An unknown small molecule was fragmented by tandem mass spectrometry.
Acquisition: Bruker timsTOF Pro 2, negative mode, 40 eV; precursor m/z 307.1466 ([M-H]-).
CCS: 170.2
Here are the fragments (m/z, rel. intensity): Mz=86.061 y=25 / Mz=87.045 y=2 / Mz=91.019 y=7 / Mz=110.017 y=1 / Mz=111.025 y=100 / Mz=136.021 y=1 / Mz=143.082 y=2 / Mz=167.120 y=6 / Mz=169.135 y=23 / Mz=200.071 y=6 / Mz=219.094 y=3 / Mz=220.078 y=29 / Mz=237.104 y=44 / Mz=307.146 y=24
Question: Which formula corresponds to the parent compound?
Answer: C16H21FN2O3
Question: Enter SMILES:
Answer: CC(C)C(=O)NC1CCCN(C(=O)c2c(O)cccc2F)C1
